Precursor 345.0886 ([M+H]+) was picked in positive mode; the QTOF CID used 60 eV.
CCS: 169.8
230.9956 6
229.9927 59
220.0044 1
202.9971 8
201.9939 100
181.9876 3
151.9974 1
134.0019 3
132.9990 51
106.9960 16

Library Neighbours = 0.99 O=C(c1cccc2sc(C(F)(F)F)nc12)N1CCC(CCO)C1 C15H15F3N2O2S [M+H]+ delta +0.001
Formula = C15H15F3N2O2S
Fragments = 201.9939 C8H3F3NS+
Smiles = COC1CCCN(C(=O)c2cccc3sc(C(F)(F)F)nc23)C1
